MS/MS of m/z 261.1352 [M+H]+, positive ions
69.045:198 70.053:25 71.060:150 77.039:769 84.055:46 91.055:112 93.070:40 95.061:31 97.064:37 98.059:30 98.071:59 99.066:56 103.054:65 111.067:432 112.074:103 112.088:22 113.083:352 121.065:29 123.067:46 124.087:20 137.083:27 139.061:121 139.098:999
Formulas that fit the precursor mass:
C13H16N4O2 (+2.3 ppm), C8H17ClN8 (+5.6 ppm), C8H16F4N4O (+7.3 ppm); 11 CHNOPSFCl formulas within 10 ppm
What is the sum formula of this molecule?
C13H16N4O2
Formula, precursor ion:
C13H17N4O2+
Diagnostic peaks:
77.039 = phenyl
Write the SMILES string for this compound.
c1(NC(=O)C(C)Oc2ccccc2)nc(C)nn1C
MS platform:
Bruker timsTOF Pro 2
CE:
60 eV
CCS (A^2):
160.9
